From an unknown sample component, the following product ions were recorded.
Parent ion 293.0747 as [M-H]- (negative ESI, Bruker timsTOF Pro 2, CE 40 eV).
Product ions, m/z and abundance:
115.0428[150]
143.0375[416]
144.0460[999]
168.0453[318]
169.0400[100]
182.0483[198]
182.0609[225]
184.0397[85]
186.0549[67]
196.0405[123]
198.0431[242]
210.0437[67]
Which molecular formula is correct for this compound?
C14H12F2N2O3
Annotated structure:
O=C(c1cc(=O)c2ccccc2[nH]1)N1CC(O)(C(F)F)C1
